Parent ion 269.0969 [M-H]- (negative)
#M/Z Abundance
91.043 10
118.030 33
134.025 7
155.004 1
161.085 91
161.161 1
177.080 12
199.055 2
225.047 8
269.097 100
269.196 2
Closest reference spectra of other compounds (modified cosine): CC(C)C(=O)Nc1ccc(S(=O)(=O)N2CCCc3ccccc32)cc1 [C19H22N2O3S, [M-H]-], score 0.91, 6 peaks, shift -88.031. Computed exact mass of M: 270.1038. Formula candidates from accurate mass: C12H18N2O3S (+1.3 ppm), C7H19ClN6OS (+4.5 ppm), C8H17F2N4O2P (-5.7 ppm), C14H16F2O3 (-9.5 ppm); 28 CHNOPSFCl formulas within 10 ppm. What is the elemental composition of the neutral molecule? C12H18N2O3S. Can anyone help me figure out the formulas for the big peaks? 161.085 C10H11NO-; 118.030 C7H4NO-; 91.043 C6H5N-. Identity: N-[4-(dimethylsulfamoyl)phenyl]butanamide. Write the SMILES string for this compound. CCCC(=O)Nc1ccc(S(=O)(=O)N(C)C)cc1. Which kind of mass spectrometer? Bruker timsTOF Pro 2. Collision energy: stepped 20/40/60 eV. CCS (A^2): 164.6.
